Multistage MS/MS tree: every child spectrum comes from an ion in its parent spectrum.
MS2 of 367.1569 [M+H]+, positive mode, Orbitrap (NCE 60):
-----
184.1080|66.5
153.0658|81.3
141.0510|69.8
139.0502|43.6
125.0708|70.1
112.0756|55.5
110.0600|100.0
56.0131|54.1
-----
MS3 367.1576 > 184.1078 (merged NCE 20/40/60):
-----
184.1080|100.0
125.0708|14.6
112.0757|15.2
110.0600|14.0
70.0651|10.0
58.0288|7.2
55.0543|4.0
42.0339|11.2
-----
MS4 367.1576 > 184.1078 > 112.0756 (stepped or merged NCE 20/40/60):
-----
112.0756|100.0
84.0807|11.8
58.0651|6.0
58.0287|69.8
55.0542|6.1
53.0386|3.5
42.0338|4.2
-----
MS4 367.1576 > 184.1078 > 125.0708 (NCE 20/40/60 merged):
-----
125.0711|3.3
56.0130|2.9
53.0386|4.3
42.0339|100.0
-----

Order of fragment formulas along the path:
C17H21F2N4O3+ -(C9H7F2NO)-> C8H14N3O2+ -(C2H4N2O)-> C6H10NO+
C17H21F2N4O3+ -(C9H7F2NO)-> C8H14N3O2+ -(C2H5NO)-> C6H9N2O+
Q: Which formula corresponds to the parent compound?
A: C17H20F2N4O3
Q: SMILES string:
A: c1(F)c(F)cccc1C(C)NC(=O)N1CCC2(CC1)NC(=O)N(C)C2=O
